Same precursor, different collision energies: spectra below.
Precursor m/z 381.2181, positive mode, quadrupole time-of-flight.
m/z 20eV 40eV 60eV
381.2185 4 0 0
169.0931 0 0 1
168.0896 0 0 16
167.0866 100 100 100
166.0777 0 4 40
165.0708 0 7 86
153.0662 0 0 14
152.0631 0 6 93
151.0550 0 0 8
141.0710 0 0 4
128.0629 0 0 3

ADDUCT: [M+H]+
FRAGMENTS: 167.0866 C13H11+; 165.0708 C13H9+
FORMULA: C23H28N2O3
SMILES: COC(=O)C1CCN(C(=O)CN(C)C(c2ccccc2)c2ccccc2)CC1
